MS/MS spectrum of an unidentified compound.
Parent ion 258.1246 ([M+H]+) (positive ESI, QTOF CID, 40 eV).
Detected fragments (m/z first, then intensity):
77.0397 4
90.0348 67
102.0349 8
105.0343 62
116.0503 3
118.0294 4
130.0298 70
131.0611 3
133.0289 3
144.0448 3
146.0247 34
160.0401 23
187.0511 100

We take [M+H]+, so the intact neutral weighs 258.1246 - 1.0073 = 257.1173 Da.
17 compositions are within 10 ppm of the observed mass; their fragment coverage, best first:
C14H15N3O2 +3.5 ppm, 100%
C9H16ClN7 +6.8 ppm, 87%
C6H17ClFN7O +2.4 ppm, 77%
Formula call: C14H15N3O2 | +3.5 ppm | RDBE 9
Given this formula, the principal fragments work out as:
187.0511 C10H7N2O2+, loss of pyrrolidine (C4H9N)
144.0448 C9H6NO+, loss of C5H10N2O
131.0611 C8H7N2+, loss of C6H9NO2
130.0298 C8H4NO+, loss of C6H12N2O
118.0294 C7H4NO+, loss of C7H12N2O
105.0343 C7H5O+, loss of C7H11N3O; benzoyl
102.0349 C7H4N+, loss of C7H12N2O2
90.0348 C6H4N+, loss of C8H12N2O2
77.0397 C6H5+, loss of C8H11N3O2; phenyl
The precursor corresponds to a C14H15N3O2 species with structure Cc1nnc(-c2ccccc2C(=O)N2CCCC2)o1.
